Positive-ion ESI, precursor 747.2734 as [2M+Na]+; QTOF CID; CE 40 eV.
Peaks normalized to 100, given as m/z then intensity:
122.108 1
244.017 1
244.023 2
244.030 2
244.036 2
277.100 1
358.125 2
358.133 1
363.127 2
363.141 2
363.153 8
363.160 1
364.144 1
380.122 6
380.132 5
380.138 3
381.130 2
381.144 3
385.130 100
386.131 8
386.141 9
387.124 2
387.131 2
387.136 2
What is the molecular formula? C17H22N4O3S. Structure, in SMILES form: CNS(=O)(=O)c1cccc(C(=O)Nc2cc(C3CCCCC3)[nH]n2)c1.
